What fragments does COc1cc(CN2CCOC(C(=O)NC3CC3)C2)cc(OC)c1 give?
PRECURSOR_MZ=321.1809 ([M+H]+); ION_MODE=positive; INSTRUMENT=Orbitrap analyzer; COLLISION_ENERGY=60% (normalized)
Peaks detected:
large, above 30% of base peak at m/z 151.075.
medium, 5-30% at m/z 91.054, 95.049, 121.065.
small, below 5% at m/z 77.038, 93.070, 105.044, 108.057, 136.052.
